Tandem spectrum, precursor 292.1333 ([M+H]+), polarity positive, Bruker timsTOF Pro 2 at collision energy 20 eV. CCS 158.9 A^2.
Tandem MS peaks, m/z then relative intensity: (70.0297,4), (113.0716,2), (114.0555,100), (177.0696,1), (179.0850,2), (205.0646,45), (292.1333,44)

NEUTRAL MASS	291.1253
PRECURSOR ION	C11H22N3O4S+
FORMULA	C11H21N3O4S
GROUPS	sulfonamide; urea; piperazine; morpholine
SMILES	CCS(=O)(=O)N1CCN(C(=O)N2CCOCC2)CC1
